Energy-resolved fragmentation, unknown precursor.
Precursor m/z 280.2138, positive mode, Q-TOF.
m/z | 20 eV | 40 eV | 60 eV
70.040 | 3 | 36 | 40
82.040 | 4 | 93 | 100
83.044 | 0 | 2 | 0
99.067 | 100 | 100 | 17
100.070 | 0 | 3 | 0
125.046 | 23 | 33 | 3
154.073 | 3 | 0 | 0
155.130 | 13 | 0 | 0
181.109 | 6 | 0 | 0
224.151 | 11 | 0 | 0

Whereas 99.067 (C3H7N4+) is the most intense fragment under gentle conditions, 82.040 (C3H4N3+) prevails under harsh ones.
{"adduct": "[M+H]+", "fragments": "224.151 C10H18N5O+, 155.130 C7H15N4+, 125.046 C4H5N4O+, 99.067 C3H7N4+, 82.040 C3H4N3+, 70.040 C2H4N3+", "formula": "C14H25N5O", "smiles": "n1cnn(C(C)(C)C)c1CNC(=O)NCCC1(C)CC1"}
